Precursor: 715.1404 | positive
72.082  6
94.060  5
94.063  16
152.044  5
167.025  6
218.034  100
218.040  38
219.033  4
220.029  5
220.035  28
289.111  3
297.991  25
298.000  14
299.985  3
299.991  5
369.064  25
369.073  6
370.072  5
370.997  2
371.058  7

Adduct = [2M+Na]+
Formula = C14H19ClN2O4S
Fragments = 218.034 C10H10ClNNaO+, 167.025 C5H8N2NaOS+, 94.063 C4H9NNa+
Rdbe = 6
Groups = carboxylic acid; sulfonamide; benzene ring; pyrrolidine; aryl chloride
Name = 2-[(4-chlorophenyl)methyl]-3-[(pyrrolidine-1-sulfonyl)amino]propanoic acid
Smiles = OC(=O)C(CNS(=O)(=O)N1CCCC1)Cc1ccc(Cl)cc1
Instrument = Bruker timsTOF Pro 2
Collision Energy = 60 eV
Ccs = 252.5
